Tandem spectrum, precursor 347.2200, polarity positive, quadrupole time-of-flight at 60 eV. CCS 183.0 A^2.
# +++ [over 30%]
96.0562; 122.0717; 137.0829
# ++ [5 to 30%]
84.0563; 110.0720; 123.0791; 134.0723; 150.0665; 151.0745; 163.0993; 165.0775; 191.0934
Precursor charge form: [M+H]+
Candidate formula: C17H26N6O2
Assigned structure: Cc1nnc2n1CC(C(N)=O)N(C(=O)C1CN(C3CCCCC3)C1)C2
